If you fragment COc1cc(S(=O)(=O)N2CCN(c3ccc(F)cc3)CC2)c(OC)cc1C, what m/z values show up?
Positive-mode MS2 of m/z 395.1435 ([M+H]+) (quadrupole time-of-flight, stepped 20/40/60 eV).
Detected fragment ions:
mz,intensity
138.072,999
180.107,310
395.144,259
179.099,103
91.055,37
152.084,28
CCS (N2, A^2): 191.6
